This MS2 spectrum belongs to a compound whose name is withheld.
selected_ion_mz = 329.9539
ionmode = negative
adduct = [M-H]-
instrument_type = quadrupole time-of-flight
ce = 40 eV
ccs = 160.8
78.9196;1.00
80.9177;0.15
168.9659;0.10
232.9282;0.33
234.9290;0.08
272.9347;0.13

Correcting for [M-H]-, the parent compound comes out at 329.9539 + 1.0073 = 330.9612 Da.
The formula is C10H10BrN3O3S (-4.4 ppm, RDBE 7).
Fragment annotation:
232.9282 C7H6BrO2S-, loss of C3H3N3O
168.9659 C7H6Br-, loss of C3H3N3O3S
78.9196 Br-, loss of C10H9N3O3S; bromide
Matched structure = 5-bromo-2-methyl-N-(5-methyl-1,2,4-oxadiazol-3-yl)benzene-1-sulfonamide, C10H10BrN3O3S, Cc1nc(NS(=O)(=O)c2cc(Br)ccc2C)no1
